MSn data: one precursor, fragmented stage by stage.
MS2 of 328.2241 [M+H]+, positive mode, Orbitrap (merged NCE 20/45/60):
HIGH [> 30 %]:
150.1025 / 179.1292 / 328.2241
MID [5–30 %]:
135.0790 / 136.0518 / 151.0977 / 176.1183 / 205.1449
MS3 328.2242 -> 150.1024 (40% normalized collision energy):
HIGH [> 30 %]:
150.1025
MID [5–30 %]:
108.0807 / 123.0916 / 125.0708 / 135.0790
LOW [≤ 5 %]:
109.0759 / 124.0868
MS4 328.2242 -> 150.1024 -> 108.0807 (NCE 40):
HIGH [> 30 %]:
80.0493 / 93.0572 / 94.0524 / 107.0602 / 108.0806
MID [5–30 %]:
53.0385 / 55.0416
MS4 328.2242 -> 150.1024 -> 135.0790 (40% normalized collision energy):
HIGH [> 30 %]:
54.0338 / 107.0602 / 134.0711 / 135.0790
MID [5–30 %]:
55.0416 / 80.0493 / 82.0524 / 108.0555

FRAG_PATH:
C17H26N7+ -(C9H14N4)-> C8H12N3+ -(CH2N2)-> C7H10N+
C17H26N7+ -(C9H14N4)-> C8H12N3+ -(CH3)-> C7H9N3+
State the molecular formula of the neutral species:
C17H25N7
Structure, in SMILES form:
CCNc1cc(C)nc(N2CCN(c3ncc(CC)cn3)CC2)n1
